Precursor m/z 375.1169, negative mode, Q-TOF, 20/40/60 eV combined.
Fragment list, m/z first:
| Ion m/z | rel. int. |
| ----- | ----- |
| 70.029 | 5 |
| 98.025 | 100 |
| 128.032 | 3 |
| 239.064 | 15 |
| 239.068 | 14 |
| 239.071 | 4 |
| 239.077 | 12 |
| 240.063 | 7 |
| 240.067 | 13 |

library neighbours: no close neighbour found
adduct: [M-H]-
formula: C19H18F2N2O4
smiles: c1(F)cc(F)cc(N2CC(C(=O)NCc3ccc(O)c(OC)c3)CC2=O)c1
